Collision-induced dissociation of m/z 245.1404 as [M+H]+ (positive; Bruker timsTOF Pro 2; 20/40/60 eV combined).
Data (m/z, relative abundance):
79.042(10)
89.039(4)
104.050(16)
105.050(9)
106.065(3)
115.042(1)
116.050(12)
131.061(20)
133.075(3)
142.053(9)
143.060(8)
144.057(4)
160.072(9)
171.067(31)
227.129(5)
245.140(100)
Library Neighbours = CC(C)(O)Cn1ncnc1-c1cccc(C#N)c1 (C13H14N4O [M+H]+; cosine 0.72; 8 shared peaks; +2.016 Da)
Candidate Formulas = C5H18ClFN8 (+1.7 ppm), C13H16N4O (+2.9 ppm), C11H21N2O2P (-3.9 ppm), C8H16F4N4 (+8.3 ppm); 9 CHNOPSFCl formulas within 10 ppm
Formula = C13H16N4O
Neutral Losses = H2O (water) to 227.129
Smiles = CC(C)(C)C(=O)Nc1cc(-c2ccncc2)n[nH]1
Name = 2,2-dimethyl-N-[3-(pyridin-4-yl)-1H-pyrazol-5-yl]propanamide
